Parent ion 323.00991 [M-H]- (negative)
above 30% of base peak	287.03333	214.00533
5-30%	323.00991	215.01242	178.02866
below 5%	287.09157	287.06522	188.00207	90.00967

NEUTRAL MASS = 324.0181
FORMULA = C13H10Cl2N4O2
NEUTRAL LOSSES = ClH (hydrogen chloride) to 287.03333
SMILES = CCOC(=O)c1nn(-c2ccc(Cl)cc2Cl)c(N)c1C#N
INSTRUMENT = Orbitrap ID-X
COLLISION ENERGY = NCE 15/20/60 merged
